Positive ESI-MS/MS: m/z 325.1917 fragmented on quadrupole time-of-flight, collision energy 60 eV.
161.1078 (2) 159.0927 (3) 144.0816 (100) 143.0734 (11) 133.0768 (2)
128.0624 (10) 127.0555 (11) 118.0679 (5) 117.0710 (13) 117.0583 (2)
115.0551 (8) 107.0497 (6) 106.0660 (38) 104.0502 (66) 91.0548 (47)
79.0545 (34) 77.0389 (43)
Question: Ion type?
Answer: [M+H]+
Question: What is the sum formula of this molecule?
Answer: C20H24N2O2
Question: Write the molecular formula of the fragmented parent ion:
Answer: C20H25N2O2+
Question: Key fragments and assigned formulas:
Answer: 144.0816 C10H10N+, 104.0502 C7H6N+, 91.0548 C7H7+
Question: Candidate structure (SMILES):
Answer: CCOC(C(=O)NC1CCN(c2ccccc2)C1)c1ccccc1
